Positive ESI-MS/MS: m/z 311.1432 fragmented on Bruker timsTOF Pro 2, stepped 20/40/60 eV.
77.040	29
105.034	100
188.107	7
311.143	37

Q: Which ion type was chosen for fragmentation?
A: [M+H]+
Q: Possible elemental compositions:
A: C15H22N2O3S (+2.6 ppm), C20H19FO2 (-3.2 ppm), C14H25Cl2FN2 (-6.3 ppm), C12H26N2O3S2 (-8.3 ppm); 36 CHNOPSFCl formulas within 10 ppm
Q: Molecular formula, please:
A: C15H22N2O3S
Q: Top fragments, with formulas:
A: 188.107 C12H14NO+, 105.034 C7H5O+, 77.040 C6H5+
Q: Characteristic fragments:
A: 105.034 = benzoyl, 77.040 = phenyl
Q: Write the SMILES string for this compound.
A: CCCS(=O)(=O)NC1CCCN(C(=O)c2ccccc2)C1
